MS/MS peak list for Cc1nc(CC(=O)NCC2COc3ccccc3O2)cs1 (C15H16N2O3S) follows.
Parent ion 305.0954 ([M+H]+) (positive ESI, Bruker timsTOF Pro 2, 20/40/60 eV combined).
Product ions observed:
SMALL (up to 5%): 121.0291 [C7H5O2+]. MEDIUM (5 to 30%): 140.0171 [C6H6NOS+] / 166.0869 [C9H12NO2+] / 287.0851 [C15H15N2O2S+] / 119.0500 [C8H7O+] / 149.0603 [C9H9O2+] / 70.9959 / 91.0550 [C7H7+]. LARGE (over 30%): 305.0966 [C15H17N2O3S+] / 112.0223 [C5H6NS+].
CCS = 163.8
